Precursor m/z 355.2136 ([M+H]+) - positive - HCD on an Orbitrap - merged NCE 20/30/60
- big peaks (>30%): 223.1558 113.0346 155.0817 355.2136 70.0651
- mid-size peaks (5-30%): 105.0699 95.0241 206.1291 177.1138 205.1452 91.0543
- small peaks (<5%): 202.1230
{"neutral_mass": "354.2056", "fragments": "223.1558 C11H19N4O+, 155.0817 C7H11N2O2+, 70.0651 C4H8N+", "diagnostic_ions": "91.0543 = benzyl/tropylium; 70.0651 = pyrrolinium (proline/pyrrolidine immonium)", "formula": "C20H26N4O2", "smiles": "n1(C(C)C)cnc(C(=O)NC2CCN(C(=O)CCc3ccccc3)C2)c1"}
